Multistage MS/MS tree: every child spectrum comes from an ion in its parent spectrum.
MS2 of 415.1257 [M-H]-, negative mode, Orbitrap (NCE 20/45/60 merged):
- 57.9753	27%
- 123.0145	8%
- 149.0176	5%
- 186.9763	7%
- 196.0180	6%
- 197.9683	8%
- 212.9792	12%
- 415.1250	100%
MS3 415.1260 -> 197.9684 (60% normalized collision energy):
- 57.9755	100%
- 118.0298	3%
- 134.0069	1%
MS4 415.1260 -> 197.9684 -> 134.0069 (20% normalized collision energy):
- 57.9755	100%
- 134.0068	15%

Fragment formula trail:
C20H23N4O2S2- -(C13H19N3)-> C7H4NO2S2- -(O2S)-> C7H4NS-
Formula: C20H24N4O2S2
Smiles: NS(=O)(=O)c1ccc(NC(=S)N2CCN(CC=Cc3ccccc3)CC2)cc1
